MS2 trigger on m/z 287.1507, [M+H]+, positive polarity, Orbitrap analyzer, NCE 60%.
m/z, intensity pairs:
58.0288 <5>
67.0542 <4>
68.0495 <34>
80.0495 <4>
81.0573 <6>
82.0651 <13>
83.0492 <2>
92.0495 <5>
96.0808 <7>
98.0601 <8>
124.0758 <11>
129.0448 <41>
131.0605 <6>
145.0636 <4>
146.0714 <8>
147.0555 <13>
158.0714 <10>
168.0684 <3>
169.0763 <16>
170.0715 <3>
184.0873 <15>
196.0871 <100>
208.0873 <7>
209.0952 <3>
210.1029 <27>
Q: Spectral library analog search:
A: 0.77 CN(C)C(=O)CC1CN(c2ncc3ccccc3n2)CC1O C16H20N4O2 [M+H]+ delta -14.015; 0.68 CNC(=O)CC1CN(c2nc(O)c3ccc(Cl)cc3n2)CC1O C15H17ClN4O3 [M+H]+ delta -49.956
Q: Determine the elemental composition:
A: C15H18N4O2
Q: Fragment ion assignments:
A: 210.1029 C13H12N3+; 196.0871 C12H10N3+; 184.0873 C11H10N3+; 169.0763 C11H9N2+; 129.0448 C8H5N2+; 124.0758 C7H10NO+; 82.0651 C5H8N+; 68.0495 C4H6N+
Q: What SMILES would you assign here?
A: CNC(=O)CC1CN(c2ncc3ccccc3n2)CC1O
